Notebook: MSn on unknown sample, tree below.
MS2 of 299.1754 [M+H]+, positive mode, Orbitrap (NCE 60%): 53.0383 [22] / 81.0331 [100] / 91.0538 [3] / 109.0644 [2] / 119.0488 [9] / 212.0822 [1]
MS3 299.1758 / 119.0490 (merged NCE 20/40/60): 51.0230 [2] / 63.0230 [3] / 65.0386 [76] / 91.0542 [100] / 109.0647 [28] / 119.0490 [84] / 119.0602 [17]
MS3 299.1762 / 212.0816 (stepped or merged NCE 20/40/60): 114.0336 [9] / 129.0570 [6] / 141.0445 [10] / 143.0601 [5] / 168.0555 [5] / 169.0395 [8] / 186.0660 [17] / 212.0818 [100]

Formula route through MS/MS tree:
C18H23N2O2+, minus C10H16N2O gives C8H7O+
FORMULA: C18H22N2O2
SMILES: Cc1ccc(C(=O)N2CCC(NCc3ccco3)CC2)cc1
